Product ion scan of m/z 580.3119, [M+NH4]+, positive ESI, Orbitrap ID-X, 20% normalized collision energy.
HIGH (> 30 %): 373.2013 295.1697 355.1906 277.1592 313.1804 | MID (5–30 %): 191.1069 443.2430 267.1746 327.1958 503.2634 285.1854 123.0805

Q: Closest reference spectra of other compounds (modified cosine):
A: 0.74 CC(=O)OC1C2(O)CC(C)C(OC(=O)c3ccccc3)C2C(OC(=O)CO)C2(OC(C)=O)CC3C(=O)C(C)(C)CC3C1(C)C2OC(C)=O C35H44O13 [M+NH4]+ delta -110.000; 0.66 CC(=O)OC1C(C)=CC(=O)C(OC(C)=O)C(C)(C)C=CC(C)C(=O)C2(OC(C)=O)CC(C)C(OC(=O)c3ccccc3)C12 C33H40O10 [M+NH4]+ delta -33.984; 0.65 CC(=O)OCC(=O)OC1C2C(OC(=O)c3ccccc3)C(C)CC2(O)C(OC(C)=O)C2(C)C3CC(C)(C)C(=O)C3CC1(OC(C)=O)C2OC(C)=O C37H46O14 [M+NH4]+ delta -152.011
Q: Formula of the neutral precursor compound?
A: C30H42O10
Q: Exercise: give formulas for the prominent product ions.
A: 373.2013 C22H29O5+; 355.1906 C22H27O4+; 191.1069 C12H15O2+
Q: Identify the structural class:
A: Prenol lipids / Diterpenoids
Q: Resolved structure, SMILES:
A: CCCC(=O)OC1C(C)CC2(OC(C)=O)C(=O)C3(C)C4CC(C)(C)C(OC(C)=O)C4C(=O)C3(C)C(OC(C)=O)C12
